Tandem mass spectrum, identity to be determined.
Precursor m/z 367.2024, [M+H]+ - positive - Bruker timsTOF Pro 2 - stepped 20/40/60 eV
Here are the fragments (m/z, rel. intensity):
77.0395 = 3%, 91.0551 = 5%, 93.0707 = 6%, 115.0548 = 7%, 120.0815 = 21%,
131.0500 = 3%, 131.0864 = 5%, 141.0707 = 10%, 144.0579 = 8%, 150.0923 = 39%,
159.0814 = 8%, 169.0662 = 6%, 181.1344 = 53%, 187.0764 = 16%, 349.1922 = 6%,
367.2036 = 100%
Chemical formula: C22H26N2O3. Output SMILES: COc1c(C)cnc(CN(C)C(=O)C2CC23CCOc2ccccc23)c1C.
